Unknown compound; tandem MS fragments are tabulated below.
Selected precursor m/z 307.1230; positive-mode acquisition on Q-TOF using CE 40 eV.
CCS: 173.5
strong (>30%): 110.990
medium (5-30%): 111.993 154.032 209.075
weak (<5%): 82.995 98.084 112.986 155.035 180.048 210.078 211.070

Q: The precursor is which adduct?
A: [M+H]+
Q: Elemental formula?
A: C14H18N4O2S
Q: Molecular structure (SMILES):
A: CCc1nnc(CN2CCN(C(=O)c3ccsc3)CC2)o1
Q: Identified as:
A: 1-[(5-ethyl-1,3,4-oxadiazol-2-yl)methyl]-4-(thiophene-3-carbonyl)piperazine
